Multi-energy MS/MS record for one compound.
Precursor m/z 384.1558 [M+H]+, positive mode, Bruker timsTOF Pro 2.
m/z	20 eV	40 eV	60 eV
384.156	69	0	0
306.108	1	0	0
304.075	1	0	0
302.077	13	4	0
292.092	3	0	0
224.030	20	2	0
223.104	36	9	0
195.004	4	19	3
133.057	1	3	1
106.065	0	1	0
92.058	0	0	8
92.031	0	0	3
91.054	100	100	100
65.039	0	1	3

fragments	302.077 C12H14F2N3O2S+, 195.004 C5H5F2N2O2S+, 91.054 C7H7+
formula	C18H23F2N3O2S
smiles	C(C(F)F)n1cc(S(=O)(=O)N(Cc2ccccc2)C2CCCCC2)cn1
